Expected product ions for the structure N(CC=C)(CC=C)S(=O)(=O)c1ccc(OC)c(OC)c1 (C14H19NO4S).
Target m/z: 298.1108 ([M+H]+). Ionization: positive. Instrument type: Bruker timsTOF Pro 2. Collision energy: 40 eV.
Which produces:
{"mz": [66.0467, 77.0388, 79.0544, 81.0698, 91.0547, 92.0260, 94.0416, 96.0810, 107.0496, 109.0653, 110.0365, 121.0289, 122.0369, 125.0604, 135.0813, 137.0603, 147.0814, 153.0550, 163.0759, 178.0990],
 "intensity": [16, 95, 42, 9, 11, 13, 49, 12, 28, 34, 10, 13, 48, 25, 10, 100, 25, 36, 28, 11],
 "assignment": ["", "C6H5+", "C6H7+", "C6H9+", "C7H7+", "C6H4O+", "C6H6O+", "C6H10N+", "C7H7O+", "C7H9O+", "", "C7H5O2+", "C7H6O2+", "C7H9O2+", "", "C8H9O2+", "", "", "", ""]}
Collision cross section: 162.3
